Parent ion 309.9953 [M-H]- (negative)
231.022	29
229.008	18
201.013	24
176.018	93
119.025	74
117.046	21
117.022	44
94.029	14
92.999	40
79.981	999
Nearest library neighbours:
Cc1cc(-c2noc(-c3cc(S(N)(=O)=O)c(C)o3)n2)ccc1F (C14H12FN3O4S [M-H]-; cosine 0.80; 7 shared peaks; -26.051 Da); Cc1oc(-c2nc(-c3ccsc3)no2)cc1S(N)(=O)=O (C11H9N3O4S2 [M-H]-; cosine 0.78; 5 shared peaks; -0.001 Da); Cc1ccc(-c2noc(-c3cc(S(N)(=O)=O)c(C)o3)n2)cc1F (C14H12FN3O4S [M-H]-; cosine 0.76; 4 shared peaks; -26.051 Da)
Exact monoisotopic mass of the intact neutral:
311.0034
Formula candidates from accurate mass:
C11H9N3O4S2 (-2.8 ppm), C9F3N7O3 (+3.6 ppm), C9H9ClF2N3O3P (-4.0 ppm), C14H2F5NO2 (+6.5 ppm), C10H14ClNO4S2 (-8.7 ppm); 73 CHNOPSFCl formulas within 10 ppm
Neutral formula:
C11H9N3O4S2
For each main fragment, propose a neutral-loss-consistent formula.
119.025 C6H3N2O-; 79.981 H2NO2S-
Identify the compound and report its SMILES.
c1(-c2cc(S(N)(=O)=O)c(C)o2)nc(-c2cccs2)no1
Identity:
2-methyl-5-[3-(thiophen-2-yl)-1,2,4-oxadiazol-5-yl]furan-3-sulfonamide
MS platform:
Bruker timsTOF Pro 2
Which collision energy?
40 eV
CCS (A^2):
173.2
